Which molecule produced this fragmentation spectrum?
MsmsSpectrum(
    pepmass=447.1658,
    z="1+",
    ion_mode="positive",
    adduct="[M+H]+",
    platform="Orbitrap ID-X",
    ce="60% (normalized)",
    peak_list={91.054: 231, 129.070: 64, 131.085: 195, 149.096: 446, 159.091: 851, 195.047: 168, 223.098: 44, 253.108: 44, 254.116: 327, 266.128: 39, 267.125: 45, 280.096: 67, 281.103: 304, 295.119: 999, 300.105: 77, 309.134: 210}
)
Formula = C24H22N4O5
Groups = amide; methoxy; benzene ring; imidazole
Smiles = COc1ccc2nc(-c3ccc(C)c(NC(=O)C(C)Oc4ccc5c(c4)OCO5)c3)cn2n1
